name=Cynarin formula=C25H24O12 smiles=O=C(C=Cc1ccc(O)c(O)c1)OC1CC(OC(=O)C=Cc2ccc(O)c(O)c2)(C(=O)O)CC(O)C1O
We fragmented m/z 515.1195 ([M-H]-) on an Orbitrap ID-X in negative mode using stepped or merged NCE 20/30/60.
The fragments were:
191.056 100 C7H11O6-
353.085 39
135.045 14 C8H7O2-
179.035 12 C9H7O4-
173.045 10 C7H9O5-
161.024 5 C9H5O3-
203.034 5 C11H7O4-
93.035 5 C6H5O-
85.029 5 C4H5O2-
335.075 2
255.065 2 C15H11O4-
299.054 2
